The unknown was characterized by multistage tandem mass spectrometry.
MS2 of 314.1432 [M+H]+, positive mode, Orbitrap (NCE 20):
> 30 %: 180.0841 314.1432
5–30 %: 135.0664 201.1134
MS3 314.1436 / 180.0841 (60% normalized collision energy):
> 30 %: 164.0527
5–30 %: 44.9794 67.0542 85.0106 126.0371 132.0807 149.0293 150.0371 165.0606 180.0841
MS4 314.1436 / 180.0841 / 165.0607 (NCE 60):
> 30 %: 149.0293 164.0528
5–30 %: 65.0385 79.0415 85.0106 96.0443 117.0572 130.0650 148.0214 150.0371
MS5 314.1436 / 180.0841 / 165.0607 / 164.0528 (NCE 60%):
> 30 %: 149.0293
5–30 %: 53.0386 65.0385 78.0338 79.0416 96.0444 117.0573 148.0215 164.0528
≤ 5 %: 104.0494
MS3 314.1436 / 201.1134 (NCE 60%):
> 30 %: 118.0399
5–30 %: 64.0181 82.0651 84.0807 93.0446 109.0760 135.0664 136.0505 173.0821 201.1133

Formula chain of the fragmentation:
C16H20N5S+, minus C6H6N4 gives C10H14NS+, minus CH3 gives C9H11NS+, minus H gives C9H10NS+
C16H20N5S+, minus C5H7NS gives C11H13N4+
FORMULA	C16H19N5S
SMILES	c12cc[nH]c1ncnc2N1CCCC(c2nc(CC)cs2)C1
